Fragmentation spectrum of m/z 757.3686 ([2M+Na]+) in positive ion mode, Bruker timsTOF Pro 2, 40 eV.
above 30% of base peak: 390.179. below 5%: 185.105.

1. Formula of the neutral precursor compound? C21H25N3O3
2. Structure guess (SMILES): c12cccc(CNC(=O)N3CCN(C)c4ccccc4C3)c1OCCCO2
